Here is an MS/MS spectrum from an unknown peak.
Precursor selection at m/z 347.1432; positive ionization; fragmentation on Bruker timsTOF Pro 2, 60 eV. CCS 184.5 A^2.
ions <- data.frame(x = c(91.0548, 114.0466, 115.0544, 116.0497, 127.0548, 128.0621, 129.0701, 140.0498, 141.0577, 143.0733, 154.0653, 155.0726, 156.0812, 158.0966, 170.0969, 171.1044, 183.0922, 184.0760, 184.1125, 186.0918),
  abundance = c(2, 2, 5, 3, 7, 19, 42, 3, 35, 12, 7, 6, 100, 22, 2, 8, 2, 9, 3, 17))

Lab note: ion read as [M+H]+, so M = 347.1432 - 1.0073 = 346.1359 Da.
Of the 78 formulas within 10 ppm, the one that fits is C18H22N2O3S (+2.3 ppm, RDBE 9).
Taking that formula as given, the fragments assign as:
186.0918 C12H12NO+, loss of C6H11NO2S
184.0760 C12H10NO+, loss of C6H13NO2S
158.0966 C11H12N+, loss of C7H11NO3S
156.0812 C11H10N+, loss of C7H13NO3S
143.0733 C10H9N+, loss of C8H14NO3S
Annotated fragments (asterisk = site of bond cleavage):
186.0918 *C(=O)c1cc2ccc(C)cc2nc1C
184.0760 *C(=O)c1cc2ccc(C)cc2nc1C
158.0966 *c1cc2ccc(C)cc2nc1C
156.0812 *c1cc2ccc(C)cc2nc1C
Output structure Cc1ccc2cc(C(=O)N3CCS(=O)(=O)C(C)C3C)c(C)nc2c1, formula C18H22N2O3S.
